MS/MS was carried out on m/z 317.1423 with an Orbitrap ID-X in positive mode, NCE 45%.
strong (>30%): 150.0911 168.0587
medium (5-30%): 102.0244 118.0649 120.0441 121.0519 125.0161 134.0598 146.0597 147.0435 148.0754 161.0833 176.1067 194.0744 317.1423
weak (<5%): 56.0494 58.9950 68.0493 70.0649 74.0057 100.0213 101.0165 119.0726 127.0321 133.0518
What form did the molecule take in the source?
[M+H]+
Elemental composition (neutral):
C16H20N4OS
Elemental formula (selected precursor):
C16H21N4OS+
Main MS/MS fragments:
194.0744 C9H12N3S+; 168.0587 C7H10N3S+; 150.0911 C9H12NO+
Which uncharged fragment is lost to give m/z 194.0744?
C7H9NO
In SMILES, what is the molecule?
COc1ccccc1N1CCN(c2nnc(C3CC3)s2)CC1
